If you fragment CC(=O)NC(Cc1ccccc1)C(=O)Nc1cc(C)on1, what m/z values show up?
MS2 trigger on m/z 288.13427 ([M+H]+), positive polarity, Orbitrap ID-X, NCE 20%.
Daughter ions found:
99.05489 (69) 120.08038 (83) 162.09093 (100) 190.08594 (8) 246.12328 (4) 270.12344 (5)
